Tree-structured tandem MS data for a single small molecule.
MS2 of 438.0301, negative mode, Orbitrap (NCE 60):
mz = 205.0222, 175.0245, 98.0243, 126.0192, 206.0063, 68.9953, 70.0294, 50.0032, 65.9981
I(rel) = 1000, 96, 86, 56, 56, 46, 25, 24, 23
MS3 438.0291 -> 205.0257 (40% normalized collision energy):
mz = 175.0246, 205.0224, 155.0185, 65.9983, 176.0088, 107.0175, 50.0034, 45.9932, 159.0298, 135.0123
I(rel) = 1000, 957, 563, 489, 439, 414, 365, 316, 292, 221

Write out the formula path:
C13H11ClF6N3O5- -(C4H6ClF6NO)-> C9H5N2O4-
- Adduct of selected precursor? [M+Cl]-
- Write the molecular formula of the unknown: C13H11F6N3O5
- What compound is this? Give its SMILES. C(=O)(NCC(C)(O)C(=O)Nc1ccc([N+](=O)[O-])c(C(F)(F)F)c1)C(F)(F)F
- Can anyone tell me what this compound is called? Topilutamide
